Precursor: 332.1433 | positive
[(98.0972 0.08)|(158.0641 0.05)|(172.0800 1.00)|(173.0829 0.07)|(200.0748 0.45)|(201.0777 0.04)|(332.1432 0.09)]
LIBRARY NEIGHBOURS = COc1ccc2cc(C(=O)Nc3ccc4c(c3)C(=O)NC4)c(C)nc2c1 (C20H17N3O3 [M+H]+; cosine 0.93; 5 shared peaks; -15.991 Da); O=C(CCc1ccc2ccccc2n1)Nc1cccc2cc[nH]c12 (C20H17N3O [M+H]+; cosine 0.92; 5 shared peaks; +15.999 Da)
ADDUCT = [M+H]+
CANDIDATE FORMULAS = C17H21N3O2S (+1.7 ppm), C14H19F6NO (-3.2 ppm), C22H18FNO (-3.7 ppm), C14H25N3O2S2 (-8.4 ppm); 53 CHNOPSFCl formulas within 10 ppm
FORMULA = C17H21N3O2S
SMILES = Cc1ccccc1-c1noc(CSCC(=O)N2CCCCC2)n1
INSTRUMENT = Bruker timsTOF Pro 2
COLLISION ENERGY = 20 eV
CCS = 178.7
